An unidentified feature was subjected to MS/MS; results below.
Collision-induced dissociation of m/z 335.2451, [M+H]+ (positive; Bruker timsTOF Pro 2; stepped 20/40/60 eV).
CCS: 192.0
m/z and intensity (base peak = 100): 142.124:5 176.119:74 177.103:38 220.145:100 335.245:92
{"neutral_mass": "334.2369", "precursor_ion": "C18H31N4O2+", "formula": "C18H30N4O2", "smiles": "COC1CCN(CCNC(=O)c2cc(C3CCCCC3)n[nH]2)CC1"}
